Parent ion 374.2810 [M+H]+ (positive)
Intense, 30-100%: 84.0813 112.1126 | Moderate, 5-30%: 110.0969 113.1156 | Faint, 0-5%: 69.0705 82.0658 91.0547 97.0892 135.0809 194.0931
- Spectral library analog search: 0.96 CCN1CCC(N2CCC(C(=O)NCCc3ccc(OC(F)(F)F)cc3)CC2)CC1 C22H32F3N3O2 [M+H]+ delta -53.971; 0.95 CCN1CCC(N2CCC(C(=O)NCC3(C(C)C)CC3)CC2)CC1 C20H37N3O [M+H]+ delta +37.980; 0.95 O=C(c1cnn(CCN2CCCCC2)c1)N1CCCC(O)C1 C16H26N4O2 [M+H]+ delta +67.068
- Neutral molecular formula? C22H35N3O2
- Assign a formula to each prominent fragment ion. 135.0809 C9H11O+; 112.1126 C7H14N+; 110.0969 C7H12N+; 91.0547 C7H7+; 84.0813 C5H10N+; 82.0658 C5H8N+
- Structure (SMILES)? CCN1CCC(N2CCC(C(=O)NCc3ccc(COC)cc3)CC2)CC1
- Instrument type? Bruker timsTOF Pro 2
- Collision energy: 60 eV
- Collision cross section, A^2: 187.3
